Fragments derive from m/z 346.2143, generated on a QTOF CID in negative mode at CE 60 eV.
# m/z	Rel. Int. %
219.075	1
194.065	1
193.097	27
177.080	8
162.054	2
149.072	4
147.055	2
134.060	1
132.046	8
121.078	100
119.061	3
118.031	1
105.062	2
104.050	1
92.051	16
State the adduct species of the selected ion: [M-H]-. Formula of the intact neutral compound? C19H29N3O3. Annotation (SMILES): COCC(=O)Nc1cccc(CNC(=O)NCC2CCC(C)CC2)c1.
